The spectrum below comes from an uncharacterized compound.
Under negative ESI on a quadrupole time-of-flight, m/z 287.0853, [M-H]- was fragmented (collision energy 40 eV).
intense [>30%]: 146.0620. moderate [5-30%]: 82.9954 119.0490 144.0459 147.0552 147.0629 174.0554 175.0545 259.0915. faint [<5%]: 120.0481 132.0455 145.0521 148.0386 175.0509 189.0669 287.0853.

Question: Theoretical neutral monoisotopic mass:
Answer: 288.0932
Question: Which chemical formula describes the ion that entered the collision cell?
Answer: C15H15N2O2S-
Question: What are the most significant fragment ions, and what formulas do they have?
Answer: 259.0915 C14H15N2OS-, 175.0509 C9H7N2O2-, 174.0554 C10H8NO2-, 147.0552 C8H7N2O-, 146.0620 C9H8NO-, 144.0459 C9H6NO-, 119.0490 C8H7O-, 82.9954 C4H3S-
Question: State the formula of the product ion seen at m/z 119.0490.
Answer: C8H7O-
Question: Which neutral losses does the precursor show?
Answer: CO (carbon monoxide) to 259.0915
Question: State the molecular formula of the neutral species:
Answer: C15H16N2O2S
Question: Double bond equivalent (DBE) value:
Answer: 9
Question: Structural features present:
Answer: lactam; secondary amine; benzene ring; thiophene
Question: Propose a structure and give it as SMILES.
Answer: CC(NCc1ccsc1)c1ccc2c(c1)NC(=O)CO2
Question: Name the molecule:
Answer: 6-(1-{[(thiophen-3-yl)methyl]amino}ethyl)-3,4-dihydro-2H-1,4-benzoxazin-3-one
